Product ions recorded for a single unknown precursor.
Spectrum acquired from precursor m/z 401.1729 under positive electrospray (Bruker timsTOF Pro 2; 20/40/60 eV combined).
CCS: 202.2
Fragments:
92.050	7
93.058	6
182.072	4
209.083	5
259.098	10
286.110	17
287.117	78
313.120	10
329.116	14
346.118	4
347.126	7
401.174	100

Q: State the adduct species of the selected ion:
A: [M+H]+
Q: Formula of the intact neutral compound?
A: C22H20N6O2
Q: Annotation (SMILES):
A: O(CC1CC1)NC(=O)c1cc(-c2cccnc2)nc2c1cnn2Cc1cccnc1
